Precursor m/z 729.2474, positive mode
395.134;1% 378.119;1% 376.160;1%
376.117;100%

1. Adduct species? [2M+Na]+
2. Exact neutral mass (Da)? 353.1288
3. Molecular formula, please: C18H16FN5O2
4. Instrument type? Bruker timsTOF Pro 2
5. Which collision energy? 60 eV
6. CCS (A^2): 276.4
